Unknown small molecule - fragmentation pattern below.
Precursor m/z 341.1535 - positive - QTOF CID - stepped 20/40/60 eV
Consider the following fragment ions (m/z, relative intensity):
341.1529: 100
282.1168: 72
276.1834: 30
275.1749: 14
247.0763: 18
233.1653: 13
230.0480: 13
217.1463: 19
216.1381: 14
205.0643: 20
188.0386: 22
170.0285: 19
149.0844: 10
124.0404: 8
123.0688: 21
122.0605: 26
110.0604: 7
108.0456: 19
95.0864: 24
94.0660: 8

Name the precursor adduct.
[M+H]+
Predicted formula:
C16H24N2O4S
Identify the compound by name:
2-acetyl-5,5-dioxo-N-{spiro[3.3]heptan-2-yl}-5lambda6-thia-2-azaspiro[3.4]octane-8-carboxamide
Translate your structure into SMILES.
O=C(NC1CC2(CCC2)C1)C1CCS(=O)(=O)C12CN(C(C)=O)C2
